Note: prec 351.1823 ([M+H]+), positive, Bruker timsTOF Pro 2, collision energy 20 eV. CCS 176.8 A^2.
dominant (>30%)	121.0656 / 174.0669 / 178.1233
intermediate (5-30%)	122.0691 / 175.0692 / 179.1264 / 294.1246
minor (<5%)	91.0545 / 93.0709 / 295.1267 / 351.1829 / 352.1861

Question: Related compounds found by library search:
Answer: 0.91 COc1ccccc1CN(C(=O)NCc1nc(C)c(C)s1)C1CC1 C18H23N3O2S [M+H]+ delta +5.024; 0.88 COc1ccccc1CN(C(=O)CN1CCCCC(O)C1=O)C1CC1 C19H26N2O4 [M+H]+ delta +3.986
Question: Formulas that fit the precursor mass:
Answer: C14H27ClF4N2O (+0.6 ppm), C20H22N4O2 (+2.1 ppm), C16H28ClFN2O3 (-6.4 ppm), C13H19FN10O (+6.5 ppm); 47 CHNOPSFCl formulas within 10 ppm
Question: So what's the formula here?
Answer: C20H22N4O2
Question: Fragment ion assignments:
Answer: 178.1233 C11H16NO+, 174.0669 C9H8N3O+, 121.0656 C8H9O+
Question: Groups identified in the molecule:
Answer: methoxy, tertiary amine, benzene ring
Question: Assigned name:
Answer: 5-({cyclopropyl[(2-methoxyphenyl)methyl]amino}methyl)-1-phenyl-1H-1,2,3-triazol-4-ol
Question: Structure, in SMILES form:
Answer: COc1ccccc1CN(Cc1c(O)nnn1-c1ccccc1)C1CC1
